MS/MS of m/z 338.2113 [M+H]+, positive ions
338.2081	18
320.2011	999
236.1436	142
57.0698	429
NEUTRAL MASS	337.2042
FORMULA	C22H27NO2
PRECURSOR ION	C22H28NO2+
NEUTRAL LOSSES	H2O (water) to 320.2011
DIAGNOSTIC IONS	57.0698 = butyl cation
GROUPS	amide; alcohol; benzene ring; pyrrolidine
SMILES	CC(C)(C)C(=O)N1CCCC1C(O)(c1ccccc1)c1ccccc1
INSTRUMENT	Orbitrap ID-X
COLLISION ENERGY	NCE 15
